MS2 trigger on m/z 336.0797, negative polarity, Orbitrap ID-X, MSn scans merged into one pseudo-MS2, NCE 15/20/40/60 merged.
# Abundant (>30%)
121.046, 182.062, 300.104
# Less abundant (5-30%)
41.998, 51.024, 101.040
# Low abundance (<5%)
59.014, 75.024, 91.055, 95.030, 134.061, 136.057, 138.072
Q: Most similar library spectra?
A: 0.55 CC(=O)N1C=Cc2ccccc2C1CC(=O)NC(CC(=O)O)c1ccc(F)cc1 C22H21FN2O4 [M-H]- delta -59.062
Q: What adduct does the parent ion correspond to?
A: [M+Cl]-
Q: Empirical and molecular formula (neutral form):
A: C17H16FNO3
Q: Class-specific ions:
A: 59.014 = acetate or sugar cross-ring ion, 41.998 = cyanate
Q: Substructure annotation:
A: carboxylic acid, amide, benzene ring, aryl fluoride
Q: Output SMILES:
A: O=C(O)CC(NC(=O)Cc1ccccc1)c1cccc(F)c1
